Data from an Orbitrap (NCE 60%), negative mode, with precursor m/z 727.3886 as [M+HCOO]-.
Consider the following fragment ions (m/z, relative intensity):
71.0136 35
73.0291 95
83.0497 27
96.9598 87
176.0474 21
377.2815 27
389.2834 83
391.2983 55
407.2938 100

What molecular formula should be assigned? C36H58O12
Annotate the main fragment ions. 407.2938 C28H39O2-; 83.0497 C5H7O-; 73.0291 C3H5O2-; 71.0136 C3H3O2-
Compound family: Triterpenoids
NP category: Terpenoids > Triterpenoids
Chemical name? Combreglucoside
Output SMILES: CC1(C)CCC2(C(=O)OC3OC(CO)C(O)C(O)C3O)CCC3(C)C(=CCC4C5(C)CC(O)C(O)C(C)(CO)C5C(O)CC43C)C2C1O
Has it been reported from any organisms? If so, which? Combretum quadrangulare, Combretum nigricans
